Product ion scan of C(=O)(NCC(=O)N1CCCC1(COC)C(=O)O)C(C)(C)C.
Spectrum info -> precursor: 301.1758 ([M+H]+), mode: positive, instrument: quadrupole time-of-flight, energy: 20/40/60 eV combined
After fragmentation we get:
82.0653:16 85.0646:3 89.0388:3 100.0761:2 110.0603:5 114.0917:61 125.0158:13 127.0124:5 128.0709:24 142.0868:8 155.0261:13 157.0233:5 160.0973:100
